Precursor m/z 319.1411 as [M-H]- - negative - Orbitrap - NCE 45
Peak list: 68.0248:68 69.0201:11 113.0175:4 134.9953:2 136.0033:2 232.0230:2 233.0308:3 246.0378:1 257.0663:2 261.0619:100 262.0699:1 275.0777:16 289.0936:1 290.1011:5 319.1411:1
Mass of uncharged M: 320.1485. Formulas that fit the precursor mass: C15H20N4O4 (-0.2 ppm), C12H24ClF3N2O2 (+1.7 ppm), C10H20F4N4O3 (+3.8 ppm), C16H21FN4S (+4.0 ppm); 16 CHNOPSFCl formulas within 5 ppm. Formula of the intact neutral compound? C15H20N4O4. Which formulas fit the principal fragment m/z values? 290.1011 C13H14N4O4-, 275.0777 C12H11N4O4-, 261.0619 C11H9N4O4-, 68.0248 C2H2N3-. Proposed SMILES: CCOc1cc(C(=O)Nn2cnnc2)cc(OCC)c1OCC.
